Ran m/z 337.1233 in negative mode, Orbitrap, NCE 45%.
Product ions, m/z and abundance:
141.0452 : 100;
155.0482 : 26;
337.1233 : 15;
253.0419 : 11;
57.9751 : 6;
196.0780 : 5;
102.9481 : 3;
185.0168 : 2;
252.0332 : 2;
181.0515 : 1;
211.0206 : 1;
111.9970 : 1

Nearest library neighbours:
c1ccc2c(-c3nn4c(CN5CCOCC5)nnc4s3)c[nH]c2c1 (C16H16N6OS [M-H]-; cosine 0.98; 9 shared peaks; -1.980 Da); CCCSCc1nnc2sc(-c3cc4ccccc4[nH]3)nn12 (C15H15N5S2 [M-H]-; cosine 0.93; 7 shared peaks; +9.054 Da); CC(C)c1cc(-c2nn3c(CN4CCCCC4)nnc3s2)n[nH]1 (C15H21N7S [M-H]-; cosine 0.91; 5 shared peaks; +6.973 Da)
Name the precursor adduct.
[M-H]-
Formula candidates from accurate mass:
C16H28ClFS2 (+0.2 ppm), C24H18O2 (-0.3 ppm), C17H18N6S (-2.3 ppm); 34 CHNOPSFCl formulas within 5 ppm
Assigned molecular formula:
C17H18N6S
Precursor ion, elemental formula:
C17H17N6S-
Predicted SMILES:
c1ccc2[nH]c(-c3nn4c(CN5CCCCC5)nnc4s3)cc2c1
